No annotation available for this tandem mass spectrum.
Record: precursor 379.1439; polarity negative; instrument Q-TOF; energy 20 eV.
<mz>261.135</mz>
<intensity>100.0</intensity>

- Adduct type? [M-H]-
- Neutral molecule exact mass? 380.1518
- The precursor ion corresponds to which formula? C17H23N4O4S-
- Formula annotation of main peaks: 261.135 C13H17N4O2-
- Write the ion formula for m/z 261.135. C13H17N4O2-
- For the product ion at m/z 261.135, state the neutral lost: C4H6O2S
- Proposed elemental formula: C17H24N4O4S
- Degrees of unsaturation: 8
- Detected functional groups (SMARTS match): amide; sulfone; tertiary amine; furan; pyrazole
- Structure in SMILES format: C(=O)(CN(CC)Cc1ccoc1)Nc1cc(C)nn1C1CCS(=O)(=O)C1
